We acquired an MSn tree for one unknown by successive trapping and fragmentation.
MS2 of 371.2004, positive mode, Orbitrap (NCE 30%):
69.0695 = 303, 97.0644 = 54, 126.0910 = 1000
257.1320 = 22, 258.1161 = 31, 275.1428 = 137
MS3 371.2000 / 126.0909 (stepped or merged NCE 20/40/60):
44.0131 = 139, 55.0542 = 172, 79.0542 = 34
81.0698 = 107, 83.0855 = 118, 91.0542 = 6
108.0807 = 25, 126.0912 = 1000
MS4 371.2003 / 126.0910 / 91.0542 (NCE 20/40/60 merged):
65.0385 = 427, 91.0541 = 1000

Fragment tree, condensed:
C18H31N2O4S+, minus C11H19NO3S gives C7H12NO+, minus H5NO gives C7H7+
adduct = [M+H]+
formula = C18H30N2O4S
smiles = O=C(NC1CCC(C(=O)NS(=O)(=O)CC2CCC2)CC1)C1CCCC1
